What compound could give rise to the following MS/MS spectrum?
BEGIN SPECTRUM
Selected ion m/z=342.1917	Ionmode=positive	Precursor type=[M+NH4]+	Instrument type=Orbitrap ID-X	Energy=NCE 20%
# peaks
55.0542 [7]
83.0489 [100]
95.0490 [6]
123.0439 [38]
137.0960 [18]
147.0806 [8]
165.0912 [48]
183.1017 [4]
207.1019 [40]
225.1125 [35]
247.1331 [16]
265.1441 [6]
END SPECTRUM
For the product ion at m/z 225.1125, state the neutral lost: C5H11NO2. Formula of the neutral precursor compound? C17H24O6. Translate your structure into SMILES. CC=C(C)C(=O)OC1C=C(CO)C(=O)C(OC(C)=O)C1C(C)C.
